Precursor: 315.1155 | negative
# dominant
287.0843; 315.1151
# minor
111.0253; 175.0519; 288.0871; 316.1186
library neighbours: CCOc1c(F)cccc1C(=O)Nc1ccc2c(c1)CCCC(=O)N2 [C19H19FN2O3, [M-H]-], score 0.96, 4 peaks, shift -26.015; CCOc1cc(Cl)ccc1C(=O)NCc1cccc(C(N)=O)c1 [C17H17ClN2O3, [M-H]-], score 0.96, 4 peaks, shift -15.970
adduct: [M-H]-
formula: C17H17FN2O3
fragments: 287.0843 C15H12FN2O3-
neutral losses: C2H4 (ethylene) to 287.0843
smiles: C1Cc2ncc(NC(=O)c3cccc(F)c3OCC)cc2CO1
instrument: Bruker timsTOF Pro 2
collision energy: 20 eV
ccs: 176.8
